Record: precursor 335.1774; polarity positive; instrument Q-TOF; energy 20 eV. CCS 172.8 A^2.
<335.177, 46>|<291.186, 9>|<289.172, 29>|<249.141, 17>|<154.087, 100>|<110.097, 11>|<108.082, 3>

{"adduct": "[M+H]+", "formula": "C18H23FN2O3", "neutral_losses": "CO2 (carbon dioxide) to 291.186, CH2O2 (formic acid (or H2O + CO)) to 289.172", "smiles": "CN(CCc1ccc(F)cc1)C(=O)C1CCC(C(=O)O)N1C1CC1"}
